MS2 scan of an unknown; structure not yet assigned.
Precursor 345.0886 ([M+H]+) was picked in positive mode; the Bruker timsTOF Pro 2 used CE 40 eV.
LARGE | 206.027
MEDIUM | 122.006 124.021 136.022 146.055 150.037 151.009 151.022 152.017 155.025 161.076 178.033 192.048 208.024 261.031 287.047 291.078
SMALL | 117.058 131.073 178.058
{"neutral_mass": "344.0806", "formula": "C15H15F3N2O2S", "smiles": "c12ccc(C(=O)N(CC=C)CC(F)(F)F)cc1NC(=O)CCS2"}
